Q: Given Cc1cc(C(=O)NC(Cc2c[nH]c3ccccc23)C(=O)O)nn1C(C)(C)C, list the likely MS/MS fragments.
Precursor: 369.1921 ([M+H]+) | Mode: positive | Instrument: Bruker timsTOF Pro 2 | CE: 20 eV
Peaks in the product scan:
|Peak m/z|relative abundance [%]|assignment|
|:---|:---|:---|
|369.1924|17|C20H25N4O3+|
|323.1864|6|C19H23N4O+|
|313.1302|81|C16H17N4O3+|
|295.1198|14|C16H15N4O2+|
|267.1247|100|C15H15N4O+|
|250.0963|3|C15H12N3O+|
|249.1138|9|C15H13N4+|
|196.0722|3|C8H10N3O3+|
|188.0712|16|C11H10NO2+|
|165.1025|3|C9H13N2O+|
|159.0921|7|C10H11N2+|
|130.0657|11|C9H8N+|
|126.0672|4|C5H8N3O+|
|109.0403|3|C5H5N2O+|
Collision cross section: 188.1
